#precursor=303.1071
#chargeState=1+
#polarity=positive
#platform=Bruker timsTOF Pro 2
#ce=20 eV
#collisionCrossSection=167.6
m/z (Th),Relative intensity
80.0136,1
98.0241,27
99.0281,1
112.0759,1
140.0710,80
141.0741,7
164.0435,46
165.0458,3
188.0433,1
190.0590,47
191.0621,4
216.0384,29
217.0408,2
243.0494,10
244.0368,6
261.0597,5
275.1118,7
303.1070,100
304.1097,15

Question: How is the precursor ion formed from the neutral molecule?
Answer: [M+H]+
Question: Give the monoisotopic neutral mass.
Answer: 302.0991
Question: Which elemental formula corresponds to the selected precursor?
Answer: C12H14F3N4O2+
Question: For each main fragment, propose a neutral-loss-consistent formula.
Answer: 275.1118 C11H14F3N4O+, 261.0597 C9H8F3N4O2+, 243.0494 C9H6F3N4O+, 216.0384 C8H5F3N3O+, 190.0590 C7H7F3N3+, 164.0435 C5H5F3N3+, 140.0710 C7H10NO2+, 98.0241 C4H4NO2+
Question: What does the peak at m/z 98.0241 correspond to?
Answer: C4H4NO2+
Question: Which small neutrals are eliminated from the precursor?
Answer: CO (carbon monoxide) to 275.1118; C3H6 (propene) to 261.0597
Question: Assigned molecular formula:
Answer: C12H13F3N4O2
Question: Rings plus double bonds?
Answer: 7
Question: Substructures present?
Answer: imide; trifluoromethyl
Question: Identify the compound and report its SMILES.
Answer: CC(C)N1C(=O)CC(Nc2ccc(C(F)(F)F)nn2)C1=O
